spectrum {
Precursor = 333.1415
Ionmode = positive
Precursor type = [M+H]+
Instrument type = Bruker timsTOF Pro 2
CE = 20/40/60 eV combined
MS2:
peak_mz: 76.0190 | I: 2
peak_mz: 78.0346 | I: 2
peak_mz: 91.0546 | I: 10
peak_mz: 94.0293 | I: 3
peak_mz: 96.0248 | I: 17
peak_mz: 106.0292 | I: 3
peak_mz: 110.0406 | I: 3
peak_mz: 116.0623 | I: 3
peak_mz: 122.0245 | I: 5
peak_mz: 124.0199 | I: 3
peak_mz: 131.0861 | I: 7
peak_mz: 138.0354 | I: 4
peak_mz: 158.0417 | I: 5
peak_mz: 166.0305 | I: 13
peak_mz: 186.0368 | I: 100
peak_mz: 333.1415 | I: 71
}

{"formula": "C18H18F2N2O2", "smiles": "CC1c2ccccc2CCN1C(=O)c1cccnc1OCC(F)F", "name": "2-[2-(2,2-difluoroethoxy)pyridine-3-carbonyl]-1-methyl-1,2,3,4-tetrahydroisoquinoline"}
